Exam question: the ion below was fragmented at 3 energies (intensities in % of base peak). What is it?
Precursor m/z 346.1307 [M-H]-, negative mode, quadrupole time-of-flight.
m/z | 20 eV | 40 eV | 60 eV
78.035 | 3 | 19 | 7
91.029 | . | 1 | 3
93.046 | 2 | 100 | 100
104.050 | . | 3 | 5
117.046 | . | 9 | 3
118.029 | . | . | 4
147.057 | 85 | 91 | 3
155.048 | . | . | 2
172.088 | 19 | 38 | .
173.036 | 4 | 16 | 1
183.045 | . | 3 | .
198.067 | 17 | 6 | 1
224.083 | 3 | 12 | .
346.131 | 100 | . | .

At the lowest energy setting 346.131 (C19H16N5O2-) is the base peak; at the highest, 93.046 (C5H5N2-) is.
Exercise: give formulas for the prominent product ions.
224.083 C13H10N3O-, 198.067 C11H8N3O-, 173.036 C9H5N2O2-, 172.088 C10H10N3-, 147.057 C8H7N2O-, 93.046 C5H5N2-, 78.035 C5H4N-
Determine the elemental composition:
C19H17N5O2
Annotation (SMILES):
O=C1NCc2ccc(NC(=O)c3cnn(-c4ccccn4)c3CC)cc21
Compound:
5-ethyl-N-(3-oxo-2,3-dihydro-1H-isoindol-5-yl)-1-(pyridin-2-yl)-1H-pyrazole-4-carboxamide
